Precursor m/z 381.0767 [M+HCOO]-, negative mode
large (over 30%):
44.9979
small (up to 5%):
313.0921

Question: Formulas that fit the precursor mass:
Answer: C15H16N2O5S (+1.5 ppm), C18H13ClN4O (+2.1 ppm), C17H18Cl2N2O (-3.3 ppm), C16H9FN6O2 (+4.2 ppm); 54 CHNOPSFCl formulas within 5 ppm
Question: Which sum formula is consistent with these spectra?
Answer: C15H16N2O5S
Question: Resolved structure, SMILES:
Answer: CC(=O)N1CCN(S(=O)(=O)c2ccc3oc(=O)ccc3c2)CC1
Question: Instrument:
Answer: Orbitrap ID-X
Question: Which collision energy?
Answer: NCE 20
